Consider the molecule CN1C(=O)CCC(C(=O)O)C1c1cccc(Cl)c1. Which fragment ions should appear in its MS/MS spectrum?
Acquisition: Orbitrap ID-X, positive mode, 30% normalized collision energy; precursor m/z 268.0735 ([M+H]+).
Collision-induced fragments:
**low abundance** 125.015 [C7H6Cl+],154.042 [C8H9ClN+],163.031 [C10H8Cl+]
**less abundant** 58.029 [C2H4NO+],151.031 [C9H8Cl+],222.068 [C12H13ClNO+],224.084 [C12H15ClNO+],250.063 [C13H13ClNO2+],268.073 [C13H15ClNO3+]
**abundant** 177.010 [C10H6ClO+],191.026 [C11H8ClO+],219.021 [C12H8ClO2+]
